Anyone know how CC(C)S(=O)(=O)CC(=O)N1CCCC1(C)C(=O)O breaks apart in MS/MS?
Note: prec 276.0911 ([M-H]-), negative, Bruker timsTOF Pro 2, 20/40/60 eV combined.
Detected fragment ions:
strong (>30%): 147.012 128.072
medium (5-30%): 103.957
Collision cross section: 161.7
